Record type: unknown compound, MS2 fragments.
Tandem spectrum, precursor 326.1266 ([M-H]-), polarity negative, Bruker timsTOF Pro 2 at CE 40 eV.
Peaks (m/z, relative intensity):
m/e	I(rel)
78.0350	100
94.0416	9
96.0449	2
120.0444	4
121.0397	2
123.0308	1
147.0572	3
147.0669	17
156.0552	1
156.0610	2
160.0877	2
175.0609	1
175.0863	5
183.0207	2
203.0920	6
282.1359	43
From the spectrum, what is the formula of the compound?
C16H17N5O3
Output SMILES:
O=C(NC1CCN(c2ncccn2)CC1)c1ccc(C(=O)O)nc1
